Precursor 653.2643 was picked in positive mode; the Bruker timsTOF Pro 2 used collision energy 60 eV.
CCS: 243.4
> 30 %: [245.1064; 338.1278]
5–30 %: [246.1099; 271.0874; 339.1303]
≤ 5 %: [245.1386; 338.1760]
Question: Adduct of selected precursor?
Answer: [2M+Na]+
Question: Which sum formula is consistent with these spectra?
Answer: C17H18FN3O2
Question: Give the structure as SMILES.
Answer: Cc1cc(F)ccc1N1CCCC(NC(=O)c2ccc[nH]2)C1=O
